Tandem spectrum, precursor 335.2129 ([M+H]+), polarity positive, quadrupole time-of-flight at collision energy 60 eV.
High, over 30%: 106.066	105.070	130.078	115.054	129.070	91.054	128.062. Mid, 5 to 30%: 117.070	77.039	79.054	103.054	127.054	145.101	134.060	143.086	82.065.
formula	C22H26N2O
smiles	Cc1ccccc1C1CC(N(Cc2ccc(C(N)=O)cc2)C2CC2)C1
